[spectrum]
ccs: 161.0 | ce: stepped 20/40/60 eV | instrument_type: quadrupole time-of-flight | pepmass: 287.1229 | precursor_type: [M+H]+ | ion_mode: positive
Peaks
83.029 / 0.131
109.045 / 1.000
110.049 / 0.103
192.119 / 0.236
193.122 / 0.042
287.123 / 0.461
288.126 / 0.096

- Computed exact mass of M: 286.1151
- Formula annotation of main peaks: 192.119 C12H15FN+; 109.045 C7H6F+
- What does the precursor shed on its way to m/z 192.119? CH5NO2S
- Assigned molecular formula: C13H19FN2O2S
- Annotated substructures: tertiary amine; sulfonamide; benzene ring; piperidine; aryl fluoride
- Propose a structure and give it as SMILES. c1cccc(F)c1CN1CCC(NS(C)(=O)=O)CC1
- Compound: N-{1-[(2-fluorophenyl)methyl]piperidin-4-yl}methanesulfonamide
